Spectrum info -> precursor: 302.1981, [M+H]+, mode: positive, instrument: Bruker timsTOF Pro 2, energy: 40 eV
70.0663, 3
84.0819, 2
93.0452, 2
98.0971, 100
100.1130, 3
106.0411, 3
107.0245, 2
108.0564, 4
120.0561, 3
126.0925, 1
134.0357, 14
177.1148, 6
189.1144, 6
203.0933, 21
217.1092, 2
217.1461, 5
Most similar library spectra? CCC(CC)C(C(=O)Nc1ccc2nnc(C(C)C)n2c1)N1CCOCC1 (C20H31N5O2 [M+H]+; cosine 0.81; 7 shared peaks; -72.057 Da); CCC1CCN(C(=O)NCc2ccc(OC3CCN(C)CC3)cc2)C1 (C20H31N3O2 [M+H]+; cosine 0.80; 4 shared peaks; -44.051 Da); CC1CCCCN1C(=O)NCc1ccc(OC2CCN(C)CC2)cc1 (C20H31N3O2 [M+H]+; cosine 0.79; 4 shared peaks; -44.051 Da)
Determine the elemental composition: C16H23N5O
For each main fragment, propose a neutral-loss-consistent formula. 203.0933 C10H11N4O+, 177.1148 C9H13N4+, 98.0971 C6H12N+
Annotation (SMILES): CCN(CC(=O)Nc1ccc2nnc(C(C)C)n2c1)C1CC1
